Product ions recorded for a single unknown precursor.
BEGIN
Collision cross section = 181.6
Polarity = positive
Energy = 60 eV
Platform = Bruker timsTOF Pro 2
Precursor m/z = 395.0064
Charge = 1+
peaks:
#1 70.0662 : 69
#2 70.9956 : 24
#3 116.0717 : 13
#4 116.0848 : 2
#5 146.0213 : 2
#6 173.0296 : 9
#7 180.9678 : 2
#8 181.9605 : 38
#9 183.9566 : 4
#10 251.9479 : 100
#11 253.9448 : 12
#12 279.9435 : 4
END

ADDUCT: [M+H]+
NEUTRAL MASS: 393.9987
PRECURSOR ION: C16H16BrN2O3S+
FRAGMENTS: 279.9435 C11H7BrNOS+; 251.9479 C10H7BrNS+; 173.0296 C10H7NS+; 116.0717 C5H10NO2+; 70.0662 C4H8N+
DIAGNOSTIC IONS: 70.0662 = pyrrolinium (proline/pyrrolidine immonium)
FORMULA: C16H15BrN2O3S
RDBE: 10
GROUPS: carboxylic acid, amide, benzene ring, pyrrolidine, thiazole, aryl bromide
SMILES: O=C(O)C1CCCN1C(=O)Cc1csc(-c2cccc(Br)c2)n1
